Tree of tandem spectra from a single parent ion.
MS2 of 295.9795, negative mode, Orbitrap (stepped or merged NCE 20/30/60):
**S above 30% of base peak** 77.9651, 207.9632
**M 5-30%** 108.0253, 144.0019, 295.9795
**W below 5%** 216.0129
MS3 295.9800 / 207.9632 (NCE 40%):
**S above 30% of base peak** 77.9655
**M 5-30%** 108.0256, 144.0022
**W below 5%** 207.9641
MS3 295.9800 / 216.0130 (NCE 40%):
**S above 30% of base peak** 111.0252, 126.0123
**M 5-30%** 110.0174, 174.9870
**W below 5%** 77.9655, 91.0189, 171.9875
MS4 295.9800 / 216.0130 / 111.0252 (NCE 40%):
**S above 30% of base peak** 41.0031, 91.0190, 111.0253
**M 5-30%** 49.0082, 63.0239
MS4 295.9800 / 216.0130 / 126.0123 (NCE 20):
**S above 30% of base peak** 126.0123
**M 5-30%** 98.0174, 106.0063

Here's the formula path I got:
C9H8ClFNO5S-, minus CHClO2 gives C8H7FNO3S-
1. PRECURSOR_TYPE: [M-H]-
2. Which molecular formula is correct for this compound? C9H9ClFNO5S
3. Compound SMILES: O=C(O)C(O)CNS(=O)(=O)c1cc(F)ccc1Cl
4. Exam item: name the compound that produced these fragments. (2S)-3-(2-chloro-5-fluorobenzenesulfonamido)-2-hydroxypropanoic acid
